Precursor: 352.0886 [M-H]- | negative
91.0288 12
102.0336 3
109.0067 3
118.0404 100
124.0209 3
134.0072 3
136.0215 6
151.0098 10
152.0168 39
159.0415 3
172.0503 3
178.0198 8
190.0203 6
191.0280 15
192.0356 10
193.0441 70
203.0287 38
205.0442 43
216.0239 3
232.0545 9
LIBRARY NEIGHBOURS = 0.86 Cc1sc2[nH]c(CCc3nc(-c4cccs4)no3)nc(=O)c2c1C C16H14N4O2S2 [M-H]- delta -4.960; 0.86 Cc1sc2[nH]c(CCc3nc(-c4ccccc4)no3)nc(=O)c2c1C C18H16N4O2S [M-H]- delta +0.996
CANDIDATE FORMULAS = C13H18ClF2N3O4 (+1.4 ppm), C15H9F2N9 (+2.8 ppm), C17H15N5O2S (+3.5 ppm), C8H18F3N5O5S (-6.2 ppm); 95 CHNOPSFCl formulas within 10 ppm
FORMULA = C17H15N5O2S
SMILES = Cc1sc2[nH]c(CCc3nc(-c4ccccn4)no3)nc(=O)c2c1C
INSTRUMENT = Bruker timsTOF Pro 2
COLLISION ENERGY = 60 eV
CCS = 191.9
